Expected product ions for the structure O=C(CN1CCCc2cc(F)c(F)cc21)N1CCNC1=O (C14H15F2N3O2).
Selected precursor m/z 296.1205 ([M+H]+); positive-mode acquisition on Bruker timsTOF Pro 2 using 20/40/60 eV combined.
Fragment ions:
296.1213=24.3
278.1104=22.9
210.0731=14.9
182.0780=100.0
169.0692=10.0
168.0619=10.4
167.0542=15.2
166.0467=16.4
154.0466=22.2
153.0387=10.4
127.0506=41.6
127.0357=19.6
